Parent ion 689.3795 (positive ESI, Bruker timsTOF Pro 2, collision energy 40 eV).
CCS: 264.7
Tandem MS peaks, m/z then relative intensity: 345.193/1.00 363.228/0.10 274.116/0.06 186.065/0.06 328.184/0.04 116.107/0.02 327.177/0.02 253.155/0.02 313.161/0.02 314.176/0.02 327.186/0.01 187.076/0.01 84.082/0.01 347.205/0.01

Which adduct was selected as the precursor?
[2M+H]+
What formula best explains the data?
C18H24N4O3
Output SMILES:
COCC1CN(C(=O)c2ccc(-n3cncn3)c(C)c2)CC(C)(C)O1
